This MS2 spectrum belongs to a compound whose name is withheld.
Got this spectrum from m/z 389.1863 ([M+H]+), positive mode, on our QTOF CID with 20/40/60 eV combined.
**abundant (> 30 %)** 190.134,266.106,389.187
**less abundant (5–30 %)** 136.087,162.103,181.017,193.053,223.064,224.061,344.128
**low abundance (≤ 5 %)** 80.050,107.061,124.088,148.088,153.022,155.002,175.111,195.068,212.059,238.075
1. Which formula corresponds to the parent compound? C19H25ClN6O
2. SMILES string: CCc1cc(N2CCCC(Nc3ncc(C(=O)N(C)C)cc3Cl)C2)ncn1
